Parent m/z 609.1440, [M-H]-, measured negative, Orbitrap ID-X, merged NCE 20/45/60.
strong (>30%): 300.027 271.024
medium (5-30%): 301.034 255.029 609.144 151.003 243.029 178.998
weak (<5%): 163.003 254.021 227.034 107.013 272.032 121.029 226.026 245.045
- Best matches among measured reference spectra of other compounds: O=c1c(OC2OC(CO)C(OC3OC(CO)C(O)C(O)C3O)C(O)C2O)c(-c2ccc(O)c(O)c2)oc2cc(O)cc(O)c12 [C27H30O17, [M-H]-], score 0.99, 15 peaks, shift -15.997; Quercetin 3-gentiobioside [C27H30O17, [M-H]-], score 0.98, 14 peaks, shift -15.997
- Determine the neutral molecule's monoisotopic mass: 610.1534
- What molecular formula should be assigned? C27H30O16
- Formula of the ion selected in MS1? C27H29O16-
- Peak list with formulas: 301.034 C15H9O7-, 300.027 C15H8O7-, 271.024 C14H7O6-
- State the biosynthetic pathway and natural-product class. Shikimates and Phenylpropanoids; Flavonoids; Flavonols
- SMILES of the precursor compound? CC1OC(OCC2OC(Oc3c(-c4ccc(O)c(O)c4)oc4cc(O)cc(O)c4c3=O)C(O)C(O)C2O)C(O)C(O)C1O
- What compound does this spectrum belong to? RUTIN
- Organisms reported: Hypericum perforatum, Styphnolobium japonicum, Vitis vinifera, among others
